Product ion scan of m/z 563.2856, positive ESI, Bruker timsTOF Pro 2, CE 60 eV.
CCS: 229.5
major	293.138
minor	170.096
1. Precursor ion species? [2M+Na]+
2. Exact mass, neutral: 270.1481
3. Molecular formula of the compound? C15H18N4O
4. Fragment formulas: 293.138 C15H18N4NaO+
5. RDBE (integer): 9
6. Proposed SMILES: C1CC1(CNC(=O)NCc1cc[nH]n1)c1ccccc1
